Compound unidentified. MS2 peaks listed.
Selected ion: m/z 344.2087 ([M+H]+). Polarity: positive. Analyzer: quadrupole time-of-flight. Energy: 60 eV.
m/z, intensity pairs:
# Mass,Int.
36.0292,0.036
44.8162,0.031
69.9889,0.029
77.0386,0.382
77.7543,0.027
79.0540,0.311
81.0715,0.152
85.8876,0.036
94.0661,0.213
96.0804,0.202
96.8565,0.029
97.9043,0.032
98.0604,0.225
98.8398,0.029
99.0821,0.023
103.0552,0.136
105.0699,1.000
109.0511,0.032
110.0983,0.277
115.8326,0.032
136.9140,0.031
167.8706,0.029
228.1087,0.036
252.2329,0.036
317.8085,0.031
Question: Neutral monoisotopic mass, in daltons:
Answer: 343.2008
Question: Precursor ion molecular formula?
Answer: C18H26N5O2+
Question: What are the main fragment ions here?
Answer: 110.0983 C7H12N+, 105.0699 C8H9+, 98.0604 C5H8NO+, 96.0804 C6H10N+, 94.0661 C6H8N+, 81.0715 C6H9+, 79.0540 C6H7+, 77.0386 C6H5+
Question: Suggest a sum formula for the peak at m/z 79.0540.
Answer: C6H7+
Question: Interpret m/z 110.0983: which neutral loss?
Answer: C11H14N4O2
Question: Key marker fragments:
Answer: 77.0386 = phenyl
Question: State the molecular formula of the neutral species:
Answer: C18H25N5O2
Question: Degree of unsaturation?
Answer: 9
Question: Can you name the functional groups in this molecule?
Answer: amide; alcohol; tertiary amine; benzene ring; piperidine
Question: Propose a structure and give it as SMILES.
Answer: Cc1ccc(CNC(=O)CN2CCCC(O)(Cn3ccnn3)C2)cc1
